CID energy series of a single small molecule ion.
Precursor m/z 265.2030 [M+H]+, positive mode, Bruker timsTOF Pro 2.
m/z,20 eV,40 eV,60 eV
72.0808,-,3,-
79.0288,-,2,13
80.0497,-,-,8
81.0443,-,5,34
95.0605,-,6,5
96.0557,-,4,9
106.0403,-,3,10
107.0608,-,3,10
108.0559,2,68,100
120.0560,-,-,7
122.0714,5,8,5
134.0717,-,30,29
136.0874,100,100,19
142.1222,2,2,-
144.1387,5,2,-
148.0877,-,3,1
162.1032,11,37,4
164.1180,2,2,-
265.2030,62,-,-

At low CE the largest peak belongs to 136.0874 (C7H10N3+); by high CE, 108.0559 (C5H6N3+) is largest.
Which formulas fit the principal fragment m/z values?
162.1032 C9H12N3+, 136.0874 C7H10N3+, 134.0717 C7H8N3+, 108.0559 C5H6N3+, 107.0608 C6H7N2+, 106.0403 C5H4N3+, 81.0443 C4H5N2+, 79.0288 C4H3N2+
Which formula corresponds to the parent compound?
C14H24N4O
Deduced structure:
CC(C)C(O)CN1CCCN(c2cccnn2)CC1
